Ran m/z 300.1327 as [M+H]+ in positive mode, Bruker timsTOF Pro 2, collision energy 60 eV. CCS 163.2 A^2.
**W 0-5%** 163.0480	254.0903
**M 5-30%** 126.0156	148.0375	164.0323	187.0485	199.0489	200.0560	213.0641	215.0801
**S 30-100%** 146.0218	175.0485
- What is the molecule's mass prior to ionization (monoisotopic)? 299.1245
- Precursor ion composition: C14H17F3N3O+
- Main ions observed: 199.0489 C9H6F3N2+; 175.0485 C7H6F3N2+; 146.0218 C6H3F3N+
- m/z 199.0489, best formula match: C9H6F3N2+
- What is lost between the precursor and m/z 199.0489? C5H11NO
- What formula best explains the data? C14H16F3N3O
- Hydrogen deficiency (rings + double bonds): 7
- Detected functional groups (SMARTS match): lactam; aniline nitrogen; pyridine; pyrrolidine; trifluoromethyl
- Structure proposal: FC(F)(F)c1ccnc(N2CCC(N3CCCC3=O)C2)c1
- What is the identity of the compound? 1'-[4-(trifluoromethyl)pyridin-2-yl]-[1,3'-bipyrrolidin]-2-one
